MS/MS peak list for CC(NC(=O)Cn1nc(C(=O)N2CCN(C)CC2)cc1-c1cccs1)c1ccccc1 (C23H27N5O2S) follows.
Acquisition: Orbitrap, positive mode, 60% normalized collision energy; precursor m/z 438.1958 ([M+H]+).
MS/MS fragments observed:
72.0443/201
97.0759/193
98.0837/230
105.0698/999
111.0916/161
191.0273/476
262.0644/602
317.1067/327
